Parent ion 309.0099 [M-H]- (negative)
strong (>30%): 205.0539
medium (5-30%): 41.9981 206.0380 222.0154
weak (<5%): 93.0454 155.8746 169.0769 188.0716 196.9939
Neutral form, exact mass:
310.0179
Which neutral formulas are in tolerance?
C9H10O12 (-0.2 ppm), C10H9ClF2N2O5 (+1.2 ppm), C13H11ClN2O3S (-2.3 ppm), C12H3FN8S (-4.4 ppm); 49 CHNOPSFCl formulas within 5 ppm
Determine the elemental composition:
C13H11ClN2O3S
In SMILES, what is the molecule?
CC(=NCc1cccc(Cl)c1)c1c(O)sc(=O)[nH]c1=O
MS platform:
Orbitrap ID-X
Energy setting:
NCE 30
